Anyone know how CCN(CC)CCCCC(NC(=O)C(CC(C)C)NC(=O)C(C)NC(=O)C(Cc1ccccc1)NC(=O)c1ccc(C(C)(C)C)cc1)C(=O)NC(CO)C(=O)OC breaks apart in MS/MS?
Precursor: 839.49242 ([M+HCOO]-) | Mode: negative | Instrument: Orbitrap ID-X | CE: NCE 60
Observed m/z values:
| m/z | rel. int. | ion |
|---|---|---|
| 84.00861 | 25 | C3H2NO2- |
| 129.10289 | 100 | C6H13N2O- |
| 146.06071 | 41 | C9H8NO- |
| 165.10297 | 41 | C9H13N2O- |
| 176.10736 | 53 | C11H14NO- |
| 200.13989 | 45 | C9H18N3O2- |
| 240.17088 | 70 | C12H22N3O2- |
| 312.17017 | 43 |  |
